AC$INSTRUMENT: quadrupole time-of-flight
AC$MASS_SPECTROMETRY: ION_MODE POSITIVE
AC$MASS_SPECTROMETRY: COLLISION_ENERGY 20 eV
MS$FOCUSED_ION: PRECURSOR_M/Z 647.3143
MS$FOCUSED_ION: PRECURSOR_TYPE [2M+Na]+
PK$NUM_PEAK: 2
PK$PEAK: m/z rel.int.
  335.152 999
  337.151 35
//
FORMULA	C14H24N4O2S
PRECURSOR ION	C28H48N8NaO4S2+
